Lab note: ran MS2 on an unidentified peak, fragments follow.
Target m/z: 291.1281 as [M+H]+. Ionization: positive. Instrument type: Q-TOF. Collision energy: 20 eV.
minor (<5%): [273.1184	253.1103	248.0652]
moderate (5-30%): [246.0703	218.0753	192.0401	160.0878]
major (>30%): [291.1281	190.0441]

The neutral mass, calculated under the [M+H]+ assumption, is 291.1281 - 1.0073 = 290.1208 Da.
formula_candidates=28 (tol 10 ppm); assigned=C14H18N4OS; error=+2.4 ppm; rdbe=8
Subformula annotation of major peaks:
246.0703 C12H12N3OS+, loss of dimethylamine or ethylamine (C2H7N)
218.0753 C11H12N3S+, loss of C3H7NO
190.0441 C9H8N3S+, loss of C5H11NO
160.0878 C9H10N3+, loss of C5H9NOS
Substructures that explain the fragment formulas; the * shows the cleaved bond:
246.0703 *C(=O)C(C)SCc1nc(N)c2ccccc2n1
218.0753 *C(C)SCc1nc(N)c2ccccc2n1
190.0441 *SCc1nc(N)c2ccccc2n1
160.0878 *Cc1nc(N)c2ccccc2n1
These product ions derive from CC(SCc1nc(N)c2ccccc2n1)C(=O)N(C)C, molecular formula C14H18N4OS.
